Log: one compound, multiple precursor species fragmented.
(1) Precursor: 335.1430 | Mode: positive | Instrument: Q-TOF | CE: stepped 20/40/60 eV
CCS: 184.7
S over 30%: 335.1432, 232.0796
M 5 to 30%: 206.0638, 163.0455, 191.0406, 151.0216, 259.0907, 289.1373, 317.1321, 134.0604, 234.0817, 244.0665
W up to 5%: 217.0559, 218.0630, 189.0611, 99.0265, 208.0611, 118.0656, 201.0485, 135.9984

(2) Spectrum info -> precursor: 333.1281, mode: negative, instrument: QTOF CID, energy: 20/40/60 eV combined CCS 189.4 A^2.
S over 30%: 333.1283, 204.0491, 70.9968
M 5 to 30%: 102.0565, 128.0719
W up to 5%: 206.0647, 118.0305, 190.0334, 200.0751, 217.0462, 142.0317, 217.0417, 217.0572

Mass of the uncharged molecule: 334.1357 from 335.1430 as [M+H]+, 334.1354 from 333.1281 as [M-H]-.
Formula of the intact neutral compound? C17H22N2O3S
Write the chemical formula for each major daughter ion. from the [M+H]+ precursor, 259.0907 C14H15N2OS+; 232.0796 C13H14NOS+; 206.0638 C11H12NOS+; 191.0406 C10H9NOS+; 163.0455 C9H9NS+
Translate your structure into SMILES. C(C)(NC(=O)C(C)(C)O)c1sc(-c2ccc(OC)cc2)nc1C
